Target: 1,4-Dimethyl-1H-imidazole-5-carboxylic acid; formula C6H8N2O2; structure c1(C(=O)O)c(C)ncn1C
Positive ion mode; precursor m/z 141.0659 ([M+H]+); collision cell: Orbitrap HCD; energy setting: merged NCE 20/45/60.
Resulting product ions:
141.066 <999> 97.076 <123> 86.004 <47> 82.029 <57> 56.049 <173> 54.034 <51> 42.034 <92>
